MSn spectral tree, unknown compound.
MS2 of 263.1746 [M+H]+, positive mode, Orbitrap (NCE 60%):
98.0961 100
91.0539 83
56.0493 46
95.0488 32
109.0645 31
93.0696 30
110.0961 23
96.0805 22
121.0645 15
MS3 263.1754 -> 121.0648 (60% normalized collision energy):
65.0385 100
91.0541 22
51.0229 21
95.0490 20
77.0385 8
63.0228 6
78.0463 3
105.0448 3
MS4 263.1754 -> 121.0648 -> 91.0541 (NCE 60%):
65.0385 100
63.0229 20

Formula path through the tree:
C15H23N2O2+ -(C7H14N2O)-> C8H9O+ -(CH2O)-> C7H7+
- State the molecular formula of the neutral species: C15H22N2O2
- Proposed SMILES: CC1CCN(C(=O)COc2cccc(CN)c2)CC1
